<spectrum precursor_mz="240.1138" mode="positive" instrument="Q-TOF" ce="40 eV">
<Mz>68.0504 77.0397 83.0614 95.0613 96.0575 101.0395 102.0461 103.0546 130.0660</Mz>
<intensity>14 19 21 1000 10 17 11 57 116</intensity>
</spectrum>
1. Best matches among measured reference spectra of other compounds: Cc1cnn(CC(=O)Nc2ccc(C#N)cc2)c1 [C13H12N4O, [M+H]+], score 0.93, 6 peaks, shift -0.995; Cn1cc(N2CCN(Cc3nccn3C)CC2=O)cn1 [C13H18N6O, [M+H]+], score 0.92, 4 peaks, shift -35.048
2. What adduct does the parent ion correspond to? [M+H]+
3. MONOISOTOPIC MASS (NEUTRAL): 239.1059
4. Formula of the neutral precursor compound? C14H13N3O
5. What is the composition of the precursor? C14H14N3O+
6. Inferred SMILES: C#Cc1cccc(NC(=O)Cn2cc(C)cn2)c1
